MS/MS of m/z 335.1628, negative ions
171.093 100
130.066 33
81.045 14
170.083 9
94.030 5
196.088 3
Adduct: [M-H]-. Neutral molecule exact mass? 336.1699. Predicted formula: C18H20N6O. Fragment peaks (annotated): 171.093 C11H11N2-, 170.083 C11H10N2-. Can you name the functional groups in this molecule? amide; benzene ring; pyrazole. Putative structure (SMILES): Cc1ccc(-c2cc(C(=O)NCc3nncn3C3CC3)n[nH]2)c(C)c1. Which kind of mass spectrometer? Bruker timsTOF Pro 2. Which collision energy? 60 eV. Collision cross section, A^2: 188.1.
